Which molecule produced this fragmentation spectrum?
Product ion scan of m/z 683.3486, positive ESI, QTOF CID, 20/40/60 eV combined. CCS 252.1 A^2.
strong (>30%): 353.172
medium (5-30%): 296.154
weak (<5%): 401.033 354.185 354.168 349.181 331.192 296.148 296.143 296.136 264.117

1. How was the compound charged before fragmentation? [2M+Na]+
2. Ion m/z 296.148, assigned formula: C14H19N5NaO+
3. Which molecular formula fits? C16H22N6O2
4. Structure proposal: CNC(=O)NCCc1nc(-c2ccc(N3CCCCC3)nc2)no1
